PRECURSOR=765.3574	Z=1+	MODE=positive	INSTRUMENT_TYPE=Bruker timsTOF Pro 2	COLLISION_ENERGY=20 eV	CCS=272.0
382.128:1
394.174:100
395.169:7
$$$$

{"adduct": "[2M+Na]+", "formula": "C20H25N3O4", "fragments": "394.174 C20H25N3NaO4+"}
